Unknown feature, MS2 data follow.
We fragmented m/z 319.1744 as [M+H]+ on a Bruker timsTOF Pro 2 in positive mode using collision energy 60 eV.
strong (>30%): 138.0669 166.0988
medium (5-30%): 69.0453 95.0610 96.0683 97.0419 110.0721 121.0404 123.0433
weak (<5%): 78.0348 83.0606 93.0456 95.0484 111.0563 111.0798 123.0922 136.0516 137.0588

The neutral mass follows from [M+H]+ as 319.1744 - 1.0073 = 318.1671 Da.
Mass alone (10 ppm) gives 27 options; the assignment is C14H21F3N4O, error +1.2 ppm, RDBE 5.
Formulas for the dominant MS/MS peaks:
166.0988 C8H12N3O+, loss of C6H10F3N
138.0669 C6H8N3O+, loss of C8H14F3N
137.0588 C6H8F3+, loss of C8H14N4O
136.0516 C6H6N3O+, loss of C8H16F3N
123.0433 C5H6F3+, loss of C9H16N4O
121.0404 C6H5N2O+, loss of C8H17F3N2
96.0683 C5H8N2+, loss of C9H14F3N2O
95.0484 C6H7O+, loss of C8H15F3N4
Which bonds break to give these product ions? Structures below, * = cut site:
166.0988 *C(=O)Nc1c(C)nn(CC)c1C
138.0669 *C(=O)Nc1c(C)nn(*)c1C
137.0588 *C(C)(C1CC1)C(F)(F)F
136.0516 *C(=O)Nc1c(C)nn(*)c1C
The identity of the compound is N(C(=O)Nc1c(C)nn(CC)c1C)C(C)(C1CC1)C(F)(F)F, formula C14H21F3N4O.
